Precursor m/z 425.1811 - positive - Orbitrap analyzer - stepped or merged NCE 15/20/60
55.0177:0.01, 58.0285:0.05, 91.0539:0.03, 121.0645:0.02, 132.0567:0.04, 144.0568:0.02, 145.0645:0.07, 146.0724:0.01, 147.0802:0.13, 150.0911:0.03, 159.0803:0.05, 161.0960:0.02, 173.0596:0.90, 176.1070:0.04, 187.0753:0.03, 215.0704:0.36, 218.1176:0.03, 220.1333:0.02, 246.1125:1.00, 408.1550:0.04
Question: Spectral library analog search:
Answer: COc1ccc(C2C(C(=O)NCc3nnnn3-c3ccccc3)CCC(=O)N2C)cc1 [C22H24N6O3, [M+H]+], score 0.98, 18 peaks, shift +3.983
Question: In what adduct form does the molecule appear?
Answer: [M+H]+
Question: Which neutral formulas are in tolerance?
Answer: C20H32ClF2O3P (-1.7 ppm), C22H24N4O5 (-2.0 ppm), C22H30ClFN2OS (-3.1 ppm), C14H32Cl2F2N6S (-3.8 ppm), C17H27F3N4O3S (-4.2 ppm); 88 CHNOPSFCl formulas within 5 ppm
Question: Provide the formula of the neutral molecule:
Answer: C22H24N4O5
Question: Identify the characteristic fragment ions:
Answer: 91.0539 = benzyl/tropylium
Question: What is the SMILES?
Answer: COc1ccc(C2C(C(=O)Nc3cccc(C(=O)NC(N)=O)c3)CCC(=O)N2C)cc1
